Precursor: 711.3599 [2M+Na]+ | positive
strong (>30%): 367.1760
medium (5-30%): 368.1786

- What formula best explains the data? C18H24N4O3
- MS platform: Bruker timsTOF Pro 2
- Collision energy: stepped 20/40/60 eV
- CCS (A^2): 257.9
